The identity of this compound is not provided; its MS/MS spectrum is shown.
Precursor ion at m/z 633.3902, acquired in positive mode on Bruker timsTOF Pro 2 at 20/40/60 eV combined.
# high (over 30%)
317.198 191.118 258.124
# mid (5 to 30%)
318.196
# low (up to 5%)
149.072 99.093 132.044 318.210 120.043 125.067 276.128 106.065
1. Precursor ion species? [2M+H]+
2. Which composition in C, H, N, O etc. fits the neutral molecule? C17H24N4O2
3. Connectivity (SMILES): CCCCc1noc(CNc2cccc(C(=O)NC(C)C)c2)n1
